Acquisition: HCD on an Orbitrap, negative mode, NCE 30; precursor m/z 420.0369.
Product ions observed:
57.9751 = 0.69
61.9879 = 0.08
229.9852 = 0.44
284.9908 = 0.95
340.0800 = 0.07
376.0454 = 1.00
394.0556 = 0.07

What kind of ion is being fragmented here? [M-H]-
Uncharged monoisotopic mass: 421.0442
Which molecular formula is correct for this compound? C22H15NO4S2
Fragment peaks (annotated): 376.0454 C21H14NO2S2-; 57.9751 CNS-
Which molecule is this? Leukadherin-1
What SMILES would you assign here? O=C(O)c1ccc(-c2ccc(C=C3SC(=S)N(Cc4ccccc4)C3=O)o2)cc1
